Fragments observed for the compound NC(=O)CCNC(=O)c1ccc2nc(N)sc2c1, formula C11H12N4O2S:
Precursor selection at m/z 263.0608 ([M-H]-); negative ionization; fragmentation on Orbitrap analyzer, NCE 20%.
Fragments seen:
LARGE: 263.0600
MEDIUM: 192.0230 236.0491
SMALL: 193.0432
